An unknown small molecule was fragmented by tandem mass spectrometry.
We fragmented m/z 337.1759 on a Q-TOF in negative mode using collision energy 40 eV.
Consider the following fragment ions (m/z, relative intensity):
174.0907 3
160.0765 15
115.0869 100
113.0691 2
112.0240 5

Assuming [M+HCOO]-, what neutral mass results? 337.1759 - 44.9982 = 292.1777 Da.
formula_candidates=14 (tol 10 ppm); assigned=C16H24N2O3; error=-3.4 ppm; rdbe=6
Formulas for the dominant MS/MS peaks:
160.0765 C10H10NO-, loss of C7H15NO4
115.0869 C5H11N2O-, loss of C12H14O4
Bond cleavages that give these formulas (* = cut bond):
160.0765 *NC(=O)CC(C)c1ccccc1*
115.0869 *NC(CC)C(=O)NC
What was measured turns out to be C(C)C(NC(=O)CC(C)c1ccccc1OC)C(=O)NC, i.e. C16H24N2O3.
